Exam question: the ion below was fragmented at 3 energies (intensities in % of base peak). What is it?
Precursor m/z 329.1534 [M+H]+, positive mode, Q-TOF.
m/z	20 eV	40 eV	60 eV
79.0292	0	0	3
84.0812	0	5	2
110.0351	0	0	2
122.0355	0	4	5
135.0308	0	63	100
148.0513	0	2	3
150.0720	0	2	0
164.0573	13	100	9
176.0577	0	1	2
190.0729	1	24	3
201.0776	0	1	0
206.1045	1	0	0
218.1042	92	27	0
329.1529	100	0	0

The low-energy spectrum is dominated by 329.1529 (C16H18FN6O+), the high-energy spectrum by 135.0308 (C5H3N4O+).
{"formula": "C16H17FN6O", "smiles": "O=c1nc(N2CCC(Nc3ccc(F)cc3)CC2)[nH]c2[nH]ncc12"}
